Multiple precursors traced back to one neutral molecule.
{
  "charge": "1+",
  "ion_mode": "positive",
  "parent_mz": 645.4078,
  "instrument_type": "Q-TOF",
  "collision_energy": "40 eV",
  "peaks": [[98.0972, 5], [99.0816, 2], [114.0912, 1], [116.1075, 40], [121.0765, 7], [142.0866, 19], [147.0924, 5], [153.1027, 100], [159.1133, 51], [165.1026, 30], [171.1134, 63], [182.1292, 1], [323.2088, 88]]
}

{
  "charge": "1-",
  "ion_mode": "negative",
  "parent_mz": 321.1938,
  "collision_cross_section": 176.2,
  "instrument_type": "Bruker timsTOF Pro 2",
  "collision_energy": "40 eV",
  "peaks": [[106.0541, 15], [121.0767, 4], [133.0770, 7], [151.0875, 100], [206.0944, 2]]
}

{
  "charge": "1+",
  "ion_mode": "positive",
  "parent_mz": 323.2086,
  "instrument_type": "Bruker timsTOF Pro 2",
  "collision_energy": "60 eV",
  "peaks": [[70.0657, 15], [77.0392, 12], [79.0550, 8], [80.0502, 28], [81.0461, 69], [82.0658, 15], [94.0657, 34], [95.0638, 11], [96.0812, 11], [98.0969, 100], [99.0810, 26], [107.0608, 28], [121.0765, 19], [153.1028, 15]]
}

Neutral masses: 322.2003 from 645.4078 as [2M+H]+, 322.2011 from 321.1938 as [M-H]-, 322.2013 from 323.2086 as [M+H]+.
FORMULA: C16H26N4O3
FRAGMENTS: from the [2M+H]+ precursor, 323.2088 C16H27N4O3+; 171.1134 C8H15N2O2+; 159.1133 C7H15N2O2+; 153.1027 C8H13N2O+; 116.1075 C6H14NO+
SMILES: CC1C(O)CCCN1C(=O)NCC1CCCOC1c1cn[nH]c1
NAME: rac-3-hydroxy-2-methyl-N-{[(2R,3S)-2-(1H-pyrazol-4-yl)oxan-3-yl]methyl}piperidine-1-carboxamide
